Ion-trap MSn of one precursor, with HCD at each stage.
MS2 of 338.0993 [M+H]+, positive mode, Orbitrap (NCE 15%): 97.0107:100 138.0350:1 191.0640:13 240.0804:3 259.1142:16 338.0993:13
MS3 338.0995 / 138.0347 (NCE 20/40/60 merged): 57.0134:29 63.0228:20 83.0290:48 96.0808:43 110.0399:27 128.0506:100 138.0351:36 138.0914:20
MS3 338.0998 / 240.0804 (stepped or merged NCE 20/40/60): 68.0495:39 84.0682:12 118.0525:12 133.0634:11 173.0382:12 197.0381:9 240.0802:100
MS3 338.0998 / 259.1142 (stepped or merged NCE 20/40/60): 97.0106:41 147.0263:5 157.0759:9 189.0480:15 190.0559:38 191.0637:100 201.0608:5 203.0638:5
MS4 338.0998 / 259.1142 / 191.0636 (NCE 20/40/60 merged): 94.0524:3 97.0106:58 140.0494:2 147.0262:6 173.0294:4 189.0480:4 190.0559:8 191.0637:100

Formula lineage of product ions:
C15H20N3O2S2+, minus C5H6S gives C10H14N3O2S+
C15H20N3O2S2+, minus CH3O2S gives C14H17N3S+, minus C4H6N gives C10H11N2S+
FORMULA: C15H19N3O2S2
SMILES: CS(=O)(=O)c1ccc(N2CCN(Cc3cccs3)CC2)nc1
